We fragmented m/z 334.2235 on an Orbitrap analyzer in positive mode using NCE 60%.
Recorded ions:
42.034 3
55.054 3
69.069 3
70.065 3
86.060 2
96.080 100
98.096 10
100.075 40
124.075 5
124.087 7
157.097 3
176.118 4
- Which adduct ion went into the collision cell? [M+H]+
- Which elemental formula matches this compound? C17H27N5O2
- Output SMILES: Cc1cc(N(C)C2CCN(CC(=O)N3CCOCC3)CC2)ncn1
